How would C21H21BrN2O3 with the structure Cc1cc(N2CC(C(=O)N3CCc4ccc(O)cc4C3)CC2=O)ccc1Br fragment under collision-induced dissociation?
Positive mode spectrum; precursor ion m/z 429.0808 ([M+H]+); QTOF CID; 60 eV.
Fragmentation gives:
mzs = [90.0470, 91.0548, 105.0705, 118.0656, 119.0734, 121.0654, 133.0653, 148.0756, 150.0918, 168.9651, 197.9918, 204.1028];
intensities = [3, 7, 7, 20, 35, 8, 7, 3, 14, 7, 100, 6];
Ion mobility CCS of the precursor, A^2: 200.4
